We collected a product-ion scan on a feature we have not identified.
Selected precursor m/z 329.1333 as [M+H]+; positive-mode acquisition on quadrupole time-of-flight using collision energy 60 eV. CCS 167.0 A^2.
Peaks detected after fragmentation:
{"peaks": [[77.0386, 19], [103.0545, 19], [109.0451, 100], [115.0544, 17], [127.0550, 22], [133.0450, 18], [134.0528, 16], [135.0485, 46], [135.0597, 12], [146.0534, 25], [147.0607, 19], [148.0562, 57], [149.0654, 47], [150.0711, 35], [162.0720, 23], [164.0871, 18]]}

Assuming [M+H]+, what neutral mass results? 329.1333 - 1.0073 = 328.1260 Da.
58 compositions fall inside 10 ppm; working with C15H21FN2O3S (+1.0 ppm; RDBE 6).
Can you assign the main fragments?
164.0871 C10H11FN+, loss of C5H11NO3S
162.0720 C10H9FN+, loss of C5H13NO3S
150.0711 C9H9FN+, loss of C6H13NO3S
148.0562 C9H7FN+, loss of C6H15NO3S
147.0607 C10H8F+, loss of C5H14N2O3S
146.0534 C10H7F+, loss of C5H15N2O3S
109.0451 C7H6F+, loss of C8H16N2O3S; fluorobenzyl
103.0545 C8H7+, loss of C7H15FN2O3S
77.0386 C6H5+, loss of C9H17FN2O3S; phenyl
Fragment-to-structure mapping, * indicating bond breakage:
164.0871 *N1CCc2ccc(F)cc2C1C
162.0720 *N1CCc2ccc(F)cc2C1C
150.0711 *C1c2cc(F)ccc2CCN1*
148.0562 *C1c2cc(F)ccc2CCN1*
In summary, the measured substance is CC1CN(S(=O)(=O)N2CCc3ccc(F)cc3C2C)CCO1, of composition C15H21FN2O3S.
